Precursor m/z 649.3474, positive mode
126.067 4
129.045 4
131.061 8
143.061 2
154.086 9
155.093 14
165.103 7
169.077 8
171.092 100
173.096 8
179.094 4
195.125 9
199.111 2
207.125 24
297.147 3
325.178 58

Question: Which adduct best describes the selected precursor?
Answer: [2M+H]+
Question: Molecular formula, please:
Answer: C17H20N6O
Question: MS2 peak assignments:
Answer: 325.178 C17H21N6O+; 207.125 C10H15N4O+; 171.092 C11H11N2+
Question: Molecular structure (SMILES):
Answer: CN(Cc1cc(=O)[nH]c(N)n1)C1CCN(c2ccc(C#N)cc2)C1
Question: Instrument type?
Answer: Bruker timsTOF Pro 2
Question: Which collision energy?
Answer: 60 eV
Question: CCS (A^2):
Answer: 239.3
